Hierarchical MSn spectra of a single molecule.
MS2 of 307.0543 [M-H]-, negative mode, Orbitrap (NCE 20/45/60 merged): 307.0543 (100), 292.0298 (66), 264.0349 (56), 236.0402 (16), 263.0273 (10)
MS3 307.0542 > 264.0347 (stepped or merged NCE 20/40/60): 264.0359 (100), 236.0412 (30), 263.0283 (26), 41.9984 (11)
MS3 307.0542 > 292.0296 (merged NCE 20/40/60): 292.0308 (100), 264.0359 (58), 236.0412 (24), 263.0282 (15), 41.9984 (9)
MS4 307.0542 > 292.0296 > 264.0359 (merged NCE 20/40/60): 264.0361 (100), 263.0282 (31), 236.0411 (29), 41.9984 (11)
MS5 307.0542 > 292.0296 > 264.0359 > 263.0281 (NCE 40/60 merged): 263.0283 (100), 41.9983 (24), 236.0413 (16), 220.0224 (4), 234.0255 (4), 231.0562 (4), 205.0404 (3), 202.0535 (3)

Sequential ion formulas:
C17H11N2O2S- -(C2H3O)-> C15H8N2OS-
C17H11N2O2S- -(CH3)-> C16H8N2O2S- -(CO)-> C15H8N2OS- -(H)-> C15H7N2OS-
{"formula": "C17H12N2O2S", "name": "6-(3-methoxyphenyl)-2-oxo-4-(2-thienyl)-1,2-dihydro-3-pyridinecarbonitrile", "smiles": "COc1cccc(-c2cc(-c3cccs3)c(C#N)c(=O)[nH]2)c1"}
